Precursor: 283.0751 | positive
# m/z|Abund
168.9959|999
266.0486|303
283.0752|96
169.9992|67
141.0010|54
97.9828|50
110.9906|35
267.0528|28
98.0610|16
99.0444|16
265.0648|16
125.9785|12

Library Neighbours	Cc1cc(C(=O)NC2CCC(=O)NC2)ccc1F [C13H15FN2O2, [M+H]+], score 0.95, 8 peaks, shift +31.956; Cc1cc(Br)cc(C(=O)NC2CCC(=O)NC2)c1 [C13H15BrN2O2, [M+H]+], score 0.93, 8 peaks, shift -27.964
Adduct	[M+H]+
Candidate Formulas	C12H14N2O4S (+1.4 ppm), C10H19O5PS (-4.5 ppm), C9H12F2N2O6 (+5.3 ppm), C18H9F3 (+7.8 ppm); 45 CHNOPSFCl formulas within 10 ppm
Formula	C12H14N2O4S
Precursor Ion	C12H15N2O4S+
Fragments	266.0486 C12H12NO4S+, 168.9959 C7H5O3S+, 141.0010 C6H5O2S+, 110.9906 C5H3OS+, 97.9828 C4H2OS+
Groups	ester; amide; lactam; methoxy; thiophene
Smiles	s1c(C(=O)NC2CCC(=O)NC2)ccc1C(=O)OC
Instrument	Bruker timsTOF Pro 2
Collision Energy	stepped 20/40/60 eV
Ccs	190.2
